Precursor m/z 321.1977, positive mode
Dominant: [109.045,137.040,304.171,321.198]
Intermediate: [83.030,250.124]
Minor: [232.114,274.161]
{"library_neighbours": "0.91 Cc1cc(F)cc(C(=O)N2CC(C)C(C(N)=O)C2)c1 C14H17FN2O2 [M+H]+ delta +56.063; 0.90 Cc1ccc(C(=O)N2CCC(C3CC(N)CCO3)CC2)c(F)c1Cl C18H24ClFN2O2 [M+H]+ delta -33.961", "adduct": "[M+H]+", "formula": "C18H25FN2O2", "fragments": "304.171 C18H23FNO2+; 250.124 C14H17FNO2+; 232.114 C14H15FNO+; 137.040 C8H6FO+; 109.045 C7H6F+", "name": "2-[1-(3-fluoro-2-methylbenzoyl)piperidin-4-yl]oxan-4-amine", "smiles": "c1ccc(C(=O)N2CCC(C3CC(N)CCO3)CC2)c(C)c1F", "instrument": "Bruker timsTOF Pro 2", "collision_energy": "stepped 20/40/60 eV", "ccs": "179.2"}
